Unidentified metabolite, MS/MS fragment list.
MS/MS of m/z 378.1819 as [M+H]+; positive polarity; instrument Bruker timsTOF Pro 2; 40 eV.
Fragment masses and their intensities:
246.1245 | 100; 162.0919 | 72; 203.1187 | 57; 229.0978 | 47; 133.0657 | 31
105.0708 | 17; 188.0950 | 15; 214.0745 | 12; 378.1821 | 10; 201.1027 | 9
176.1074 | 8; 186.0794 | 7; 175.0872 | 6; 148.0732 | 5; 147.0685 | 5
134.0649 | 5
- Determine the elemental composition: C22H23N3O3
- Candidate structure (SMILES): CCc1c(C(=O)NC2CCOc3ccccc32)cnn1-c1ccc(OC)cc1
